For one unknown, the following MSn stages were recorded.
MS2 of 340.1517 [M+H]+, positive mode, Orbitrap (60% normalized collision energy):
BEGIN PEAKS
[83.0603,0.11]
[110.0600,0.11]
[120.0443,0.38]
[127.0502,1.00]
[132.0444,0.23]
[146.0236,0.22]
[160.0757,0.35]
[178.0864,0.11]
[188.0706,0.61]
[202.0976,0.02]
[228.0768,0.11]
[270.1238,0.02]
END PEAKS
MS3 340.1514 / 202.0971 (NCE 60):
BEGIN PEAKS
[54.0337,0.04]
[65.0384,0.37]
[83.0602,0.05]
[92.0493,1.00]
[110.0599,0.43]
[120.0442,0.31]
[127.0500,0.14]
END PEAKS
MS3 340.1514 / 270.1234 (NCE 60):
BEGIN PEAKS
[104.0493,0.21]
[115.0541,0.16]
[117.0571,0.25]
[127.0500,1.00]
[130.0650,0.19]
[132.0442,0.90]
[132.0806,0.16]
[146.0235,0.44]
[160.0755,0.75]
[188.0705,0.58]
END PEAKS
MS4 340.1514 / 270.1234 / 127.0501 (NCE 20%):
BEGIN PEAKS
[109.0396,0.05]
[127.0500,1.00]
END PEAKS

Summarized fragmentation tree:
C16H18N7O2+, minus C5H6N4O gives C11H12N3O+
C16H18N7O2+, minus CH2N4 gives C15H16N3O2+
What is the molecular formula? C16H17N7O2
Translate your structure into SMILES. Cn1ccnc1C(=O)c1cccc(NC(=O)CCCn2cnnn2)c1
